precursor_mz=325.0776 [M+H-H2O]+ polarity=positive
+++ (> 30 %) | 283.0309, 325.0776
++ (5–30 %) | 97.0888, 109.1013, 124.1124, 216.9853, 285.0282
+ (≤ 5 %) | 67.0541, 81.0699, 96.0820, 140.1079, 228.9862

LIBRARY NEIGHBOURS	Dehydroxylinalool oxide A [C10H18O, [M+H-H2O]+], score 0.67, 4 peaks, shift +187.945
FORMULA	C15H19ClN2O3S
GROUPS	alcohol; nitrile; sulfonamide; benzene ring; piperidine; aryl chloride
SMILES	CCC(O)C1CCCCN1S(=O)(=O)c1cc(Cl)ccc1C#N
INSTRUMENT	Bruker timsTOF Pro 2
COLLISION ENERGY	20 eV
CCS	165.2
